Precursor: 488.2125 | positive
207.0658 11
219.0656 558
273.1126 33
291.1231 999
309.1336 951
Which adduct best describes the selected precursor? [M+NH4]+
Give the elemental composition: C22H30O11
Can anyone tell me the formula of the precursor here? C22H34NO11+
Interpreted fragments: 309.1336 C16H21O6+; 291.1231 C16H19O5+; 273.1126 C16H17O4+; 219.0656 C12H11O4+
What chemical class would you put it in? Fatty Acyls / Fatty acyl glycosides
Natural-product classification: Shikimates and Phenylpropanoids / Coumarins / Simple coumarins
Structure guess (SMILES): c1(OC)cc2oc(=O)ccc2c(OC)c1CC(O)C(C)(C)OC1OC(CO)C(O)C(O)C1O
Literature-reported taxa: Toddalia asiatica
Which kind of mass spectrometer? Orbitrap ID-X
Collision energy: NCE 20
